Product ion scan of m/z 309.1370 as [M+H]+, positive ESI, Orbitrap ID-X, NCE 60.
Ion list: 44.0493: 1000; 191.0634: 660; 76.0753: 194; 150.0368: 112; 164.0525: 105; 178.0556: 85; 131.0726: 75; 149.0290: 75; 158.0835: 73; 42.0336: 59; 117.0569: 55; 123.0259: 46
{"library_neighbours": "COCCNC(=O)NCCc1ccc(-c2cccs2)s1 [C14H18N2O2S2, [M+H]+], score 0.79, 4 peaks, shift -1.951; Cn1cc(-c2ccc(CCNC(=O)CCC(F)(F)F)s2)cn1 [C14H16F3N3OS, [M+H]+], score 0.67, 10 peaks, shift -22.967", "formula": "C14H20N4O2S", "groups": "methoxy, urea, thiophene, pyrazole", "smiles": "COCCNC(=O)NCCc1ccc(-c2cnn(C)c2)s1"}
